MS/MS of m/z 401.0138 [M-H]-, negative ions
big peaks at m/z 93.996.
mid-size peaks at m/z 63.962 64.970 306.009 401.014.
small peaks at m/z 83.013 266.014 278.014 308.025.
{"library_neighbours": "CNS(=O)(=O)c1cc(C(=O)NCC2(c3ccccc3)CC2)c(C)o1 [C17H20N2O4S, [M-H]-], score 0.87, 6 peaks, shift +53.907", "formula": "C16H16Cl2N2O4S", "fragments": "306.009 C15H10Cl2NO2-; 93.996 CH4NO2S-; 64.970 HO2S-; 63.962 O2S-", "smiles": "CNS(=O)(=O)c1cc(C(=O)N2CCc3c(Cl)cc(Cl)cc3C2)c(C)o1", "instrument": "Orbitrap ID-X", "collision_energy": "NCE 20/30/60 merged"}
